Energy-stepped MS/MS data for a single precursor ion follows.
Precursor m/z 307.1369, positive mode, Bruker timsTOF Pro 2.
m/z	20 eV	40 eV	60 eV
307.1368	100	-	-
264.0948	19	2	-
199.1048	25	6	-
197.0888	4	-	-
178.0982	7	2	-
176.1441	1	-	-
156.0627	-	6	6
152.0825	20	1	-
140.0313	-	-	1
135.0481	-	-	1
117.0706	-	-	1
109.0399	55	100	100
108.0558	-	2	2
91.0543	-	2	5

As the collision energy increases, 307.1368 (C15H17F2N4O+) gives way to 109.0399 (C5H5N2O+) as the dominant ion.
How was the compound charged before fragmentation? [M+H]+
What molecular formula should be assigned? C15H16F2N4O
Canonical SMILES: Cc1cc(C(=O)N2CCN(c3cc(F)ccc3F)CC2)[nH]n1
